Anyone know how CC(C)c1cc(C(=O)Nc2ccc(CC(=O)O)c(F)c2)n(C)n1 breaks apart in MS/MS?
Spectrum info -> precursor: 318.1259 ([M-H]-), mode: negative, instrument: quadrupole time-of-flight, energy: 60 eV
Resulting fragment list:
strong (>30%): 102.035
medium (5-30%): 131.013 238.099
weak (<5%): 77.039 254.129 194.071 105.035 190.103 103.043 131.039 255.048
